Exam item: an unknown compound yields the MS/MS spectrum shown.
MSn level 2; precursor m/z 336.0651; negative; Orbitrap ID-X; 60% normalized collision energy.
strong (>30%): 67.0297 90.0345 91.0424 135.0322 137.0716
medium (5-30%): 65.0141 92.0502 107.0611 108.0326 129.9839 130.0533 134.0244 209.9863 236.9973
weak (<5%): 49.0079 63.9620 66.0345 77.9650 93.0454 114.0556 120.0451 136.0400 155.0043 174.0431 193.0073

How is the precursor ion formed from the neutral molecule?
[M-H]-
Molecular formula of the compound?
C14H15N3O5S
Tentative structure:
O=C(O)c1ccc(NS(=O)(=O)c2cnn(C3CCOC3)c2)cc1
